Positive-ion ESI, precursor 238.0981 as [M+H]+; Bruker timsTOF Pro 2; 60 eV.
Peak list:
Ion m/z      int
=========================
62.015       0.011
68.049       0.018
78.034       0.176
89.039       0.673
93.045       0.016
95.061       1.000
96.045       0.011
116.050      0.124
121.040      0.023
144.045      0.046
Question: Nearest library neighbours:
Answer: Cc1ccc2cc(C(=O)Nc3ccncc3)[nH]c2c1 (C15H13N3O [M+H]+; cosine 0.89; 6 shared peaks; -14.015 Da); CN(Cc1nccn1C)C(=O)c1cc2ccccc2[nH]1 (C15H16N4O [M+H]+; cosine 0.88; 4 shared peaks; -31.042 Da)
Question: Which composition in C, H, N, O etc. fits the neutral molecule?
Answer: C14H11N3O
Question: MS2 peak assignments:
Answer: 144.045 C9H6NO+; 116.050 C8H6N+; 95.061 C5H7N2+; 78.034 C5H4N+
Question: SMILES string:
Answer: O=C(Nc1ccncc1)c1cc2ccccc2[nH]1
